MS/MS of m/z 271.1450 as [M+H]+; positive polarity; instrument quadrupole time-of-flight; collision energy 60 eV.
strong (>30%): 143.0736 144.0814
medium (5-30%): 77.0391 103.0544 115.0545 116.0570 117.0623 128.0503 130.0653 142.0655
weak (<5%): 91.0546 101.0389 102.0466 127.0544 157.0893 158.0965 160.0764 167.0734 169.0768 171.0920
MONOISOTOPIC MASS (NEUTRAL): 270.1368
Ion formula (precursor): C16H19N2O2+
Annotate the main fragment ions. 144.0814 C10H10N+, 143.0736 C10H9N+, 142.0655 C10H8N+, 130.0653 C9H8N+, 128.0503 C9H6N+, 127.0544 C10H7+, 77.0391 C6H5+
Calculated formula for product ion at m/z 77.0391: C6H5+
Loss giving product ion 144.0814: C6H9NO2
What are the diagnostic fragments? 77.0391 = phenyl
Determine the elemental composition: C16H18N2O2
Total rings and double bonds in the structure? 9
Which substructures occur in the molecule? amide, alcohol, benzene ring, pyridine, piperidine
Write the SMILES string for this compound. C1CC(O)CCN1C(=O)c1cc(C)nc2ccccc12
